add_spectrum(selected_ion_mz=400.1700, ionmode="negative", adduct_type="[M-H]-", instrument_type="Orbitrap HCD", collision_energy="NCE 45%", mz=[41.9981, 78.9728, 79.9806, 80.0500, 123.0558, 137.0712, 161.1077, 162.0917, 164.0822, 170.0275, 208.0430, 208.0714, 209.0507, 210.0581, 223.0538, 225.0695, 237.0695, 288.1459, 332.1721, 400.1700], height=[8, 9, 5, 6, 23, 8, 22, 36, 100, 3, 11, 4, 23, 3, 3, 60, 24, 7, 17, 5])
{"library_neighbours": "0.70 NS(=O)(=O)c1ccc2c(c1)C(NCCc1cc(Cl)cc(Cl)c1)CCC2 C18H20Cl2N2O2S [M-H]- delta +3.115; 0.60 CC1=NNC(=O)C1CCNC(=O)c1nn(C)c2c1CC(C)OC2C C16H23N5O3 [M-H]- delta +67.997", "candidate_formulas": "C21H27N3O3S (-0.1 ppm), C15H26F3N3O6 (-0.2 ppm), C15H28N7O2PS (+2.5 ppm), C18H28FN3O4S (-2.9 ppm), C22H28NO4P (+4.2 ppm); 50 CHNOPSFCl formulas within 5 ppm", "formula": "C21H27N3O3S", "fragments": "237.0695 C11H13N2O2S-; 225.0695 C10H13N2O2S-; 209.0507 C10H11NO2S-; 162.0917 C10H12NO-; 161.1077 C10H13N2-", "smiles": "CN(C)C(=O)c1cccc(CCNC2CCCc3ccc(S(N)(=O)=O)cc32)c1"}
